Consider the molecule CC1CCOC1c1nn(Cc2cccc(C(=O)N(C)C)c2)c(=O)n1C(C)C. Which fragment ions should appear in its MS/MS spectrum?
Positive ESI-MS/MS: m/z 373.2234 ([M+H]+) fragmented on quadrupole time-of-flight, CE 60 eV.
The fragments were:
77.039:10 C6H5+; 79.054:5 C6H7+
85.065:5 C5H9O+; 89.039:7 C7H5+
90.046:7 C7H6+; 91.054:66 C7H7+
104.050:12 C7H6N+; 107.049:17 C7H7O+
118.042:5 C6H4N3+; 119.049:100 C8H7O+
129.070:5; 131.086:5
135.045:49; 152.082:4 C7H10N3O+
228.113:5 C13H14N3O+; 268.109:5 C15H14N3O2+
Ion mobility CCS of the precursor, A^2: 191.3
